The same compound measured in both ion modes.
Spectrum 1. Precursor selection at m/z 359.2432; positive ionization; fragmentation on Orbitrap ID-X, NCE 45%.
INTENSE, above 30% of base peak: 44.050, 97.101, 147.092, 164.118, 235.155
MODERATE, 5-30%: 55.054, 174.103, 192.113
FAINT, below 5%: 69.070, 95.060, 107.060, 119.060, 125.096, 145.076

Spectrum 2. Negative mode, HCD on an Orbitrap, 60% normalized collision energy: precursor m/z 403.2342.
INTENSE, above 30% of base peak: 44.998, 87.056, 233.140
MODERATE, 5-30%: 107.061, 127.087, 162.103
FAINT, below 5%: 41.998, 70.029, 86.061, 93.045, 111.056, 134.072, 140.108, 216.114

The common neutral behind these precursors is 358.2359 from 359.2432 as [M+H]+, 358.2360 from 403.2342 as [M+HCOO]-.
1. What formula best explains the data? C20H30N4O2
2. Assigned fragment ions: from the [M+HCOO]- precursor, 233.140 C12H17N4O-; 162.103 C9H12N3-; 127.087 C6H11N2O-; 107.061 C6H7N2-; 87.056 C3H7N2O-
3. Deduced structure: CC(NC(=O)CC1CCCCC1)C(=O)NC1CCN(c2ccccn2)C1
